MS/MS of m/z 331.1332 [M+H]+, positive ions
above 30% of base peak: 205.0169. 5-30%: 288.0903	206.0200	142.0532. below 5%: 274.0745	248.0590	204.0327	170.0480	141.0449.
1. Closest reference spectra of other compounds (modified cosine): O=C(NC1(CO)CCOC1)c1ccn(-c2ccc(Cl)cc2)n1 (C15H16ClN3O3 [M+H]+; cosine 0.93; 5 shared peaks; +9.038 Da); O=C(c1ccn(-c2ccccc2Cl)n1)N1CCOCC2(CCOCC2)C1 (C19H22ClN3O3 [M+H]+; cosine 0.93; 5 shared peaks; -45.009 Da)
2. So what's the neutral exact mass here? 330.1247
3. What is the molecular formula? C17H19ClN4O
4. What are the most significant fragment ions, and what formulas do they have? 288.0903 C15H15ClN3O+; 274.0745 C14H13ClN3O+; 205.0169 C10H6ClN2O+; 204.0327 C10H7ClN3+; 142.0532 C9H6N2+
5. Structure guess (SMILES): O=C(c1ccn(-c2cccc(Cl)c2)n1)N1CCN(C2CC2)CC1
6. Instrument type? Bruker timsTOF Pro 2
7. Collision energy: 40 eV
